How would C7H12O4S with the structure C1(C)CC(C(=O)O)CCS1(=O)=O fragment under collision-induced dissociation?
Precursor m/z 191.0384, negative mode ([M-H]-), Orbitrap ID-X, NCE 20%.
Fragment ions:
Peak: 63.9619 / 54, Peak: 78.9854 / 131, Peak: 93.0011 / 121, Peak: 127.0760 / 798, Peak: 191.0379 / 999
